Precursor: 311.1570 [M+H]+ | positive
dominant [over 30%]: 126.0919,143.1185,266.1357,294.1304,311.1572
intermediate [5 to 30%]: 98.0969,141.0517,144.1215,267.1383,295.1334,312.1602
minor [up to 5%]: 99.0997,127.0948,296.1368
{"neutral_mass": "310.1493", "candidate_formulas": "C16H20F2N2O2 (+1.4 ppm), C19H22N2S (-2.1 ppm), C10H22N4O7 (+2.8 ppm), C11H21ClF2N6 (+4.2 ppm), C9H17F3N8O (+6.4 ppm); 27 CHNOPSFCl formulas within 10 ppm", "formula": "C16H20F2N2O2", "precursor_ion": "C16H21F2N2O2+", "fragments": "294.1304 C16H18F2NO2+, 143.1185 C7H15N2O+, 126.0919 C7H12NO+", "smiles": "CC1CCC(C(N)=O)CN1C(=O)CCc1cccc(F)c1F", "instrument": "Bruker timsTOF Pro 2", "collision_energy": "20 eV", "ccs": "162.8"}
